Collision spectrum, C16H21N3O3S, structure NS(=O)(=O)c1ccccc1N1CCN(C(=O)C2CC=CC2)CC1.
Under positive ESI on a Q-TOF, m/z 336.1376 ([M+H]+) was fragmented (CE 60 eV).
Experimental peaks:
# m/z  relative abundance
65.0392  24
67.0550  78
104.0500  25
109.0112  92
117.0580  25
124.0221  33
136.0220  100
148.0220  31
149.0294  38
150.0372  58
162.0377  67
190.0557  27
CCS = 179.6
